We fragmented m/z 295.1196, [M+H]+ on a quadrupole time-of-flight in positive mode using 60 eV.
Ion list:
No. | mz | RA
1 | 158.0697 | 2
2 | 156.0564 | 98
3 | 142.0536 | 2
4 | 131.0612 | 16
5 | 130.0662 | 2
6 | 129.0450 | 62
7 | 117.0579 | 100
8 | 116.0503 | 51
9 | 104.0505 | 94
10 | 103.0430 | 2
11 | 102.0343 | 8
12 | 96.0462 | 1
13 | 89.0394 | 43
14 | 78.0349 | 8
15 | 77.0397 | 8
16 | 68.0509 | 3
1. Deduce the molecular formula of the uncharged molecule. C16H14N4O2
2. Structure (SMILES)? Cc1noc(C)c1Cc1nc(-c2ccc3cc[nH]c3c2)no1
